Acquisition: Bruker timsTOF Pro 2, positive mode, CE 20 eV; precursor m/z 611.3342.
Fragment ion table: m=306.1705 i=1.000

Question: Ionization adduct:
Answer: [2M+H]+
Question: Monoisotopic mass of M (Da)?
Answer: 305.1627
Question: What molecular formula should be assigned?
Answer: C17H23NO4
Question: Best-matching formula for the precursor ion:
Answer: C34H47N2O8+
